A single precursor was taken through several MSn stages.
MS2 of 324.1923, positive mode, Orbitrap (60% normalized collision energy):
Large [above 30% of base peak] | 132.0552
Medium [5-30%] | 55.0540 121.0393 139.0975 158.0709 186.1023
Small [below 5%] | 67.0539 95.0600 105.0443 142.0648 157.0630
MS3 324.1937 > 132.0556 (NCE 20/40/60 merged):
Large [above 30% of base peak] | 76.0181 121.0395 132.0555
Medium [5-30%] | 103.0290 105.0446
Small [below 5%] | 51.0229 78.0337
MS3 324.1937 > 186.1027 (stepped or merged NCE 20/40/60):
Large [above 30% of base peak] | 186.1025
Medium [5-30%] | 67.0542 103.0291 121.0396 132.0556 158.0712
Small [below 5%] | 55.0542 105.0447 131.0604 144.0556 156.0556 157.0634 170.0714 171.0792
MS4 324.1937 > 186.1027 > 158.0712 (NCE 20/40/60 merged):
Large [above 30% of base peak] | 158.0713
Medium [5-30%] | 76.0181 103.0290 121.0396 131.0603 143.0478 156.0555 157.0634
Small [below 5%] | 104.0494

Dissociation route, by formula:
C17H22N7+ -(C10H16N4)-> C7H6N3+
C17H22N7+ -(C6H10N4)-> C11H12N3+ -(C2H4)-> C9H8N3+
Adduct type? [M+H]+. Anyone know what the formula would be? C17H21N7. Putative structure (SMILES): CN(C)c1cc(NC2CCN(c3cc(C#N)ccn3)CC2)ncn1.
